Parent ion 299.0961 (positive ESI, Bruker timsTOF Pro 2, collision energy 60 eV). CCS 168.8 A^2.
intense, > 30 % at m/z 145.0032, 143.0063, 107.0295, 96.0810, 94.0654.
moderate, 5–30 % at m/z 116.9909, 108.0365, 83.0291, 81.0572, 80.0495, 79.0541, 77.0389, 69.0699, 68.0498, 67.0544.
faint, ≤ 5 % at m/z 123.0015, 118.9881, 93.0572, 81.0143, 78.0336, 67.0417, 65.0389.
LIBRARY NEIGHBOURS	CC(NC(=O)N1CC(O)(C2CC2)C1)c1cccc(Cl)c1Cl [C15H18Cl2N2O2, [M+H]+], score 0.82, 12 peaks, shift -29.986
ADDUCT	[M+H]+
FORMULA	C14H16ClFN2O2
DIAGNOSTIC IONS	77.0389 = phenyl
RDBE	7
SMILES	O=C(NCc1ccc(Cl)cc1F)N1CC(O)C2(CC2)C1
